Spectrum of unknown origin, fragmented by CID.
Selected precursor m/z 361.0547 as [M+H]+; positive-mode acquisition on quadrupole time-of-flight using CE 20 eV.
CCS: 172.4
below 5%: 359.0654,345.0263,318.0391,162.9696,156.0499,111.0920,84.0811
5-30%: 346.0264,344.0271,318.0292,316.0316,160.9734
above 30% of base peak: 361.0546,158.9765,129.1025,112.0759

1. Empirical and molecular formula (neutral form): C15H18Cl2N2O2S
2. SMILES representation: NC(=O)C1CCN(C(=O)CSCc2ccc(Cl)c(Cl)c2)CC1
